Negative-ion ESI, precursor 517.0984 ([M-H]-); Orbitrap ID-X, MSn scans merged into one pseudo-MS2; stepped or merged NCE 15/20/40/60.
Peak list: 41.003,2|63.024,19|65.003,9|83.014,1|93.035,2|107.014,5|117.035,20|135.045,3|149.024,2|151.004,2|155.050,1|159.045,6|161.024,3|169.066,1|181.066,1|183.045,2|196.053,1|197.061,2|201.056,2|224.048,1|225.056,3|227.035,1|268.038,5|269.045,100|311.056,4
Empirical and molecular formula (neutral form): C24H22O13
Structure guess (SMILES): O=C(O)CC(=O)OCC1OC(Oc2cc(O)c3c(=O)cc(-c4ccc(O)cc4)oc3c2)C(O)C(O)C1O
Identified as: 6''-Malonylcosmosiin
Anyone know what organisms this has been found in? Chrysanthemum x morifolium
